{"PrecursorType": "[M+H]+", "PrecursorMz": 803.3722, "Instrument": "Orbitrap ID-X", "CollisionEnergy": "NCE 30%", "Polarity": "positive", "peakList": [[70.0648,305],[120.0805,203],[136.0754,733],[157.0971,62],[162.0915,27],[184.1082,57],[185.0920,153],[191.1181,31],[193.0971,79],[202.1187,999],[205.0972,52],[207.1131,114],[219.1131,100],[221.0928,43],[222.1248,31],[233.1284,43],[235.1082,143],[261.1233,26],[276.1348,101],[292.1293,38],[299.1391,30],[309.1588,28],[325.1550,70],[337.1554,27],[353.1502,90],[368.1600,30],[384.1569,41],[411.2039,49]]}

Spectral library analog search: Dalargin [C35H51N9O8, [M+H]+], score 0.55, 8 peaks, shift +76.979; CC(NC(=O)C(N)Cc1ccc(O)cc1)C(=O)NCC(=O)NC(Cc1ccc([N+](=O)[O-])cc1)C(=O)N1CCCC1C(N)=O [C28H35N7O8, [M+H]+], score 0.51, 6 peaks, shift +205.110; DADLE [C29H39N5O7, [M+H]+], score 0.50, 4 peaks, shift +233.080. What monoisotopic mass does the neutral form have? 802.3650. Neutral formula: C40H50N8O10. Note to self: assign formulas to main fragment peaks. 276.1348 C14H18N3O3+, 235.1082 C12H15N2O3+, 207.1131 C11H15N2O2+, 202.1187 C8H16N3O3+, 185.0920 C8H13N2O3+, 136.0754 C8H10NO+, 120.0805 C8H10N+, 70.0648 C4H8N+. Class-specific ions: 136.0754 = tyrosine immonium; 120.0805 = phenylalanine immonium; 70.0648 = pyrrolinium (proline/pyrrolidine immonium). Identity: Dermorphin. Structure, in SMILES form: CC(NC(=O)C(N)Cc1ccc(O)cc1)C(=O)NC(Cc1ccccc1)C(=O)NCC(=O)NC(Cc1ccc(O)cc1)C(=O)N1CCCC1C(=O)NC(CO)C(N)=O. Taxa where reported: Agalychnis callidryas.
